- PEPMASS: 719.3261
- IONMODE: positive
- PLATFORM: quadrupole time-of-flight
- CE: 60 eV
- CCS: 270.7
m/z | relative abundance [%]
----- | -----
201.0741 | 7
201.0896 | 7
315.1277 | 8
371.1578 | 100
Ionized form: [2M+Na]+
What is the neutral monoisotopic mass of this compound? 348.1699
Formula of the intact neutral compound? C19H20N6O
What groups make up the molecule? amide; benzene ring; imidazole
Compound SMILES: O=C(c1cn(C2CCC2)nn1)N1CCc2c(ncn2-c2ccccc2)C1
